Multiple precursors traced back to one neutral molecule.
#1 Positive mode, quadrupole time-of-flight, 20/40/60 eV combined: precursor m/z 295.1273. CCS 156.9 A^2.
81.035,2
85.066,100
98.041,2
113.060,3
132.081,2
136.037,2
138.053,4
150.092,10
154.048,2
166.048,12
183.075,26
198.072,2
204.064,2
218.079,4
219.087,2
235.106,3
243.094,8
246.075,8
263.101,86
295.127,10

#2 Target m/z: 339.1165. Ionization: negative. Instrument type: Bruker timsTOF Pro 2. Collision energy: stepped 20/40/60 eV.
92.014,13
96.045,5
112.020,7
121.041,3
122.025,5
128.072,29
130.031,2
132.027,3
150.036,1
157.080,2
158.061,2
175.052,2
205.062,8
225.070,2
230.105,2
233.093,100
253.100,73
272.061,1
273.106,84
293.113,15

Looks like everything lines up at 294.1200 from 295.1273 as [M+H]+; 294.1183 from 339.1165 as [M+HCOO]- neutral.
1. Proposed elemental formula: C12H17F3N2O3
2. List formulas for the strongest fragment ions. from the [M+H]+ precursor, 263.101 C11H14F3N2O2+; 183.075 C6H10F3N2O+; 166.048 C6H7F3NO+; 150.092 C9H12NO+; 85.066 C5H9O+
3. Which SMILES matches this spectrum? COC1(C(=O)N2CC(C(N)=O)C(C(F)(F)F)C2)CCC1
4. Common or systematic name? (3S,4S)-1-(1-methoxycyclobutanecarbonyl)-4-(trifluoromethyl)pyrrolidine-3-carboxamide
